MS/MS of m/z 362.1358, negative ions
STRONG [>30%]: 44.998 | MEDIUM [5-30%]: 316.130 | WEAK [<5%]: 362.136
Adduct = [M+HCOO]-
Neutral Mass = 317.1376
Formula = C16H19N3O4
Precursor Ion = C17H20N3O6-
Groups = amide, benzene ring, morpholine
Smiles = NC(=O)C1CN(C(=O)c2ccc(C(=O)NC3CC3)cc2)CCO1
Instrument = Orbitrap ID-X
Collision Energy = NCE 15%
